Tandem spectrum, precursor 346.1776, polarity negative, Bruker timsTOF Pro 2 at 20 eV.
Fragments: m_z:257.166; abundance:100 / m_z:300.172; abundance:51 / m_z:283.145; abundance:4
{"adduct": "[M+HCOO]-", "formula": "C17H23N3O2", "smiles": "CC1(C)CCC(NC(=O)C2(NC(N)=O)CC2)c2ccccc21"}
